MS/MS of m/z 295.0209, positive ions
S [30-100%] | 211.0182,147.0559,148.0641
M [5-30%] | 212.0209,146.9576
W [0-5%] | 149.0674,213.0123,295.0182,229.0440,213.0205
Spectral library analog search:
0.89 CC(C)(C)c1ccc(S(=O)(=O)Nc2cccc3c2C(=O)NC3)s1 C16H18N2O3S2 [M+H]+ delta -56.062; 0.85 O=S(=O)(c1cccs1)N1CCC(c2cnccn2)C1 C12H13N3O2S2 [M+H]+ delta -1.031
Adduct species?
[M+H]+
Which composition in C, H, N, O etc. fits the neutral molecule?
C12H10N2O3S2
How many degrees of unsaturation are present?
9
functional_groups:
lactam, aniline nitrogen, sulfonamide, benzene ring, thiophene
Putative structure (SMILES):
c1ccsc1S(=O)(=O)Nc1cccc2c1C(=O)NC2
Which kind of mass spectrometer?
Bruker timsTOF Pro 2
Collision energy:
20 eV
CCS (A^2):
156.1
